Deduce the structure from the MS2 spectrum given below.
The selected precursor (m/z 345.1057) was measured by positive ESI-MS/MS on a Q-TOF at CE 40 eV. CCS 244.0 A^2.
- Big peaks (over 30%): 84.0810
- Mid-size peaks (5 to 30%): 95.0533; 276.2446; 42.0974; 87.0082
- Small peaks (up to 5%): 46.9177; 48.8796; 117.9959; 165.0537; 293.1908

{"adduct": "[M+NH4]+", "formula": "C13H17N3O3S2", "smiles": "Cc1ccsc1-c1noc(C2CCCCN2S(C)(=O)=O)n1"}
